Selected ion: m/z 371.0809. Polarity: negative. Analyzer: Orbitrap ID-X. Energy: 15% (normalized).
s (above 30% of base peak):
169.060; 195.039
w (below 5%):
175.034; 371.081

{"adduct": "[M-H]-", "formula": "C15H15F3N4O2S", "fragments": "195.039 C6H6F3N2O2-, 169.060 C5H8F3N2O-", "smiles": "CC(NC(=O)Nc1csnc1-c1ccccc1)C(=O)NCC(F)(F)F", "name": "2-{[(3-phenyl-1,2-thiazol-4-yl)carbamoyl]amino}-N-(2,2,2-trifluoroethyl)propanamide"}
